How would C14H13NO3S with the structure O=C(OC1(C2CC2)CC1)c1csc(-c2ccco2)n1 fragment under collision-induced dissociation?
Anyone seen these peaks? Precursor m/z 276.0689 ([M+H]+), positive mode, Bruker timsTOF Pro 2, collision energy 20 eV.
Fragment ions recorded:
- +++ (over 30%): 177.996 81.070 79.054
- ++ (5 to 30%): 258.059 276.069 147.081 230.064 196.007
CCS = 162.6
